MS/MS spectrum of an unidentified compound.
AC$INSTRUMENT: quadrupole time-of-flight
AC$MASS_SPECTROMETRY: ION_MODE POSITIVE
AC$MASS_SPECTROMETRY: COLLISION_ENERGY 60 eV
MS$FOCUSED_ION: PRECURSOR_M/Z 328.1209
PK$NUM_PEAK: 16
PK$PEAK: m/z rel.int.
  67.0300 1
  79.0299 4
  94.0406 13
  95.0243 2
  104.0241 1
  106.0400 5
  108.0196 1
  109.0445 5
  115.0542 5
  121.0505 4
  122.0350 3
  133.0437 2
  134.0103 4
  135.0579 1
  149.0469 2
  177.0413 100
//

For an [M+H]+ ion, the uncharged species has mass 328.1209 - 1.0073 = 327.1136 Da.
Of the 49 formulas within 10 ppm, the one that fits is C16H14FN5O2 (+1.4 ppm, RDBE 12).
MS2 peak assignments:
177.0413 C7H5N4O2+, loss of C9H10FN
121.0505 C5H5N4+, loss of C11H10FNO2
115.0542 C9H7+, loss of C7H8FN5O2
109.0445 C7H6F+, loss of C9H9N5O2; fluorobenzyl
Pieces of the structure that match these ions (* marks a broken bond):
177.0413 *C(=O)c1nn(C)c2c(=O)[nH]cnc12
109.0445 *C(*)c1ccccc1F
This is 3-[3-(2-fluorophenyl)azetidine-1-carbonyl]-1-methyl-1H,6H,7H-pyrazolo[4,3-d]pyrimidin-7-one (C16H14FN5O2): Cn1nc(C(=O)N2CC(c3ccccc3F)C2)c2nc[nH]c(=O)c21
